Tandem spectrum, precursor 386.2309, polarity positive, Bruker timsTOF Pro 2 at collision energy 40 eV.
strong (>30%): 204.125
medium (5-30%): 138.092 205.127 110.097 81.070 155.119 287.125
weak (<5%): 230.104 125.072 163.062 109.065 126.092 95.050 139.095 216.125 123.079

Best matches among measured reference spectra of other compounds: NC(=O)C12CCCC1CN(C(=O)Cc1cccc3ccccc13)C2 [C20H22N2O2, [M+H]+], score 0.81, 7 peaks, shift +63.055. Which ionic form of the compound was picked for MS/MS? [M+H]+. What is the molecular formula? C19H27N7O2. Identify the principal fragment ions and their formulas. 204.125 C10H14N5+, 155.119 C8H15N2O+, 138.092 C8H12NO+, 110.097 C7H12N+, 81.070 C6H9+. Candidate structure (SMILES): Cc1cc(C)nc(-n2nc(C)cc2NC(=O)CNC2CCCCC2C(N)=O)n1.
